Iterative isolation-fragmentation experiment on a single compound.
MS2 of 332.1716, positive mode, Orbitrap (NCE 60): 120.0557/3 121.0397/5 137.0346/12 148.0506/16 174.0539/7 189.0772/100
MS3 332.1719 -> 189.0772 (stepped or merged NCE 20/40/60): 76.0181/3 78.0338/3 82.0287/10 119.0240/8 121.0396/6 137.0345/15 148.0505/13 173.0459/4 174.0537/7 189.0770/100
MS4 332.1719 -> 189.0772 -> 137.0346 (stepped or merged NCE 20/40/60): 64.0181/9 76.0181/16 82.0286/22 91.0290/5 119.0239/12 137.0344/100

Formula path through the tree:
C16H22N5O3+ -(C7H13NO2)-> C9H9N4O+
Adduct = [M+H]+
Formula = C16H21N5O3
Smiles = Cc1nn(C)c2ncc(NC(=O)N3CCOC4(CCOC4)C3)cc12
